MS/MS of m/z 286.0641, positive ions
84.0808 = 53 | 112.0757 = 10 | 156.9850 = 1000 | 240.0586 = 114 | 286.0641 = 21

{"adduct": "[M+H]+", "neutral_mass": "285.0568", "formula": "C13H13ClFNO3", "neutral_losses": "CH2O2 (formic acid (or H2O + CO)) to 240.0586", "smiles": "CC1(C(=O)O)CCN(C(=O)c2ccc(Cl)cc2F)C1", "name": "1-(4-chloro-2-fluorobenzoyl)-3-methylpyrrolidine-3-carboxylic acid", "instrument": "Orbitrap ID-X", "collision_energy": "NCE 30"}
